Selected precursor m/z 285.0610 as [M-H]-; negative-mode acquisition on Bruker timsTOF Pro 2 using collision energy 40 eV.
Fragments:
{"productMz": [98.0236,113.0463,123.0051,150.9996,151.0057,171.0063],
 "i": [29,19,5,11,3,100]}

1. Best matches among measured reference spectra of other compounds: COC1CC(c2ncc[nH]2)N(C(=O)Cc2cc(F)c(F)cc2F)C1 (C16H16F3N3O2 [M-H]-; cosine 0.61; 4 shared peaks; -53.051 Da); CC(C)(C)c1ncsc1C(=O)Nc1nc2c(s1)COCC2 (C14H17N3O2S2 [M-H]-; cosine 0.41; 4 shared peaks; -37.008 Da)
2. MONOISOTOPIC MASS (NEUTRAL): 286.0678
3. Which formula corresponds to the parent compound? C11H9F3N4O2
4. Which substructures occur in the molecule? amide, methoxy, benzene ring, aryl fluoride
5. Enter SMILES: COc1nc(NC(=O)Cc2cc(F)c(F)cc2F)n[nH]1
